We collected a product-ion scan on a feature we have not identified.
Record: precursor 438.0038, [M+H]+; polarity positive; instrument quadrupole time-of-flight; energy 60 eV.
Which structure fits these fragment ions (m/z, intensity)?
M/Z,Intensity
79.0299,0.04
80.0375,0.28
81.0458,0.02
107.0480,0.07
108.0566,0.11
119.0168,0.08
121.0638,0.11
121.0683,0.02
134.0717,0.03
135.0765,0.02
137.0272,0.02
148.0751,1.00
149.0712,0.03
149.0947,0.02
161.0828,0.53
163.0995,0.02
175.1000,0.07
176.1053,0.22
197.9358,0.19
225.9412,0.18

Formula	C16H13BrFN5O2S
Groups	nitrile; sulfonamide; benzene ring; pyridine; aryl fluoride; aryl bromide
Name	5-bromo-4-cyano-2-fluoro-N-[3-(propan-2-yl)-[1,2,4]triazolo[4,3-a]pyridin-6-yl]benzene-1-sulfonamide
Smiles	CC(C)c1nnc2ccc(NS(=O)(=O)c3cc(Br)c(C#N)cc3F)cn12
